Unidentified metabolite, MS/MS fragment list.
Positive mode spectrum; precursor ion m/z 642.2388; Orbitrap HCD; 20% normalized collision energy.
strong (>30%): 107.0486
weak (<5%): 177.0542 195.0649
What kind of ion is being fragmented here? [M+NH4]+. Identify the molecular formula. C29H36O15. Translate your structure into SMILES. COc1cc(C=CC(=O)OCc2ccc(OC3OC(CO)C(O)C(O)C3O)cc2)ccc1OC1OC(CO)C(O)C(O)C1O. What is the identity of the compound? Bletilloside A.
